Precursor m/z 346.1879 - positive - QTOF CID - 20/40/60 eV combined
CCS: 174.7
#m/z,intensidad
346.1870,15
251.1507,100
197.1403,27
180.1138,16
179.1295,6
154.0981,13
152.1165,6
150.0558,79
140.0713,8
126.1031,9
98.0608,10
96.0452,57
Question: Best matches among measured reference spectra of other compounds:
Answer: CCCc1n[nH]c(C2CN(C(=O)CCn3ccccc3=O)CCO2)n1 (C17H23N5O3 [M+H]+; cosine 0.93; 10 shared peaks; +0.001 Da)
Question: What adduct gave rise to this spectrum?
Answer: [M+H]+
Question: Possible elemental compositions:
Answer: C17H23N5O3 (+1.5 ppm), C15H25F2N5S (+2.2 ppm), C15H28N3O4P (-3.2 ppm), C16H28ClN3O3 (-3.8 ppm), C14H24F5N3O (-9.6 ppm); 37 CHNOPSFCl formulas within 10 ppm
Question: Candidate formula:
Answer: C17H23N5O3
Question: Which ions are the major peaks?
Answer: 251.1507 C12H19N4O2+, 150.0558 C8H8NO2+, 96.0452 C5H6NO+
Question: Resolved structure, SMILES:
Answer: CC(C)c1n[nH]c(C2CN(C(=O)CCn3ccccc3=O)CCO2)n1
Question: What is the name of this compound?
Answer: 1-(3-oxo-3-{2-[3-(propan-2-yl)-1H-1,2,4-triazol-5-yl]morpholin-4-yl}propyl)-1,2-dihydropyridin-2-one
